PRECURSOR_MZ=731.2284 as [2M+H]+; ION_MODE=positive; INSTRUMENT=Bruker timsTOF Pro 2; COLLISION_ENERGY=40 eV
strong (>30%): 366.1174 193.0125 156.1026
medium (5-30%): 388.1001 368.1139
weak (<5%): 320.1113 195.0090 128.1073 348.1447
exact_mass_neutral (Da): 365.1097
Top-ranked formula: C18H20FNO4S
Q: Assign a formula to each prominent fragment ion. 366.1174 C18H21FNO4S+; 320.1113 C17H19FNO2S+; 156.1026 C8H14NO2+
Structure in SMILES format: COCC1(C(=O)O)CCN(C(=O)c2sc3cc(F)ccc3c2C)CC1
